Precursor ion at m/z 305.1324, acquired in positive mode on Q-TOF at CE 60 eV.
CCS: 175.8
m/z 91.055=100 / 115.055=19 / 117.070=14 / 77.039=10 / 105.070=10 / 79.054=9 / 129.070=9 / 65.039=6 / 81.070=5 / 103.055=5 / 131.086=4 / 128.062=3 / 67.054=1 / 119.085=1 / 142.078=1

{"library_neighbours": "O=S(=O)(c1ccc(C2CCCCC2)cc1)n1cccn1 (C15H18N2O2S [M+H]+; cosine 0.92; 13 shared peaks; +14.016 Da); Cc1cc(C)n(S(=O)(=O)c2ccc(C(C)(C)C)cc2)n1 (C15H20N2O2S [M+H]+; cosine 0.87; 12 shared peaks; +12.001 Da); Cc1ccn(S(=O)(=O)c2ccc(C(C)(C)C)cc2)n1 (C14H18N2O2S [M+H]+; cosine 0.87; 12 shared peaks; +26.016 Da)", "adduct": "[M+H]+", "neutral_mass": "304.1245", "formula": "C16H20N2O2S", "fragments": "129.070 C10H9+, 117.070 C9H9+, 115.055 C9H7+, 105.070 C8H9+, 91.055 C7H7+, 81.070 C6H9+, 79.054 C6H7+, 77.039 C6H5+", "groups": "benzene ring, pyrazole", "smiles": "C1(c2ccc(S(=O)(=O)n3ccc(C)n3)cc2)CCCCC1"}
